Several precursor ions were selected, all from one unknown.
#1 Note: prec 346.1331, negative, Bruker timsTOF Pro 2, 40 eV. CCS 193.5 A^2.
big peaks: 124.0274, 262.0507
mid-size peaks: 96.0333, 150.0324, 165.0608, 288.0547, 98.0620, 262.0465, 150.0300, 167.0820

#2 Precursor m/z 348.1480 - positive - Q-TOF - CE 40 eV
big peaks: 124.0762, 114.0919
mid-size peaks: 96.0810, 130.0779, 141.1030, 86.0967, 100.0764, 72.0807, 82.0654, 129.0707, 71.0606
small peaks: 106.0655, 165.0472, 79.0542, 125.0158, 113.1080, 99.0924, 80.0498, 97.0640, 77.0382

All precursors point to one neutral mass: 347.1404 from 346.1331 as [M-H]-, 347.1407 from 348.1480 as [M+H]+.
Question: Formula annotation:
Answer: C18H22ClN3O2
Question: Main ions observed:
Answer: from the [M-H]- precursor, 288.0547 C14H11ClN3O2-, 167.0820 C8H11N2O2-, 150.0300 C6H4N3O2-, 98.0620 C5H8NO-
Question: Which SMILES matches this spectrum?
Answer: Cc1noc(C(C)C)c1NC(=O)NC1CC(c2ccc(Cl)cc2)C1
Question: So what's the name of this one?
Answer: 1-[3-methyl-5-(propan-2-yl)-1,2-oxazol-4-yl]-3-[(1r,3r)-3-(4-chlorophenyl)cyclobutyl]urea
